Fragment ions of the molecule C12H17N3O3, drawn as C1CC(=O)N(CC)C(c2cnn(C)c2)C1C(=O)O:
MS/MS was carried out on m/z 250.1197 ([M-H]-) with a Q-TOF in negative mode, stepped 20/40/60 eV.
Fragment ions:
+++ [above 30% of base peak]: 135.094 [C8H11N2-], 206.130 [C11H16N3O-], 250.120 [C12H16N3O3-] | ++ [5-30%]: 81.044 | + [below 5%]: 112.078 [C6H10NO-]
Collision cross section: 162.0
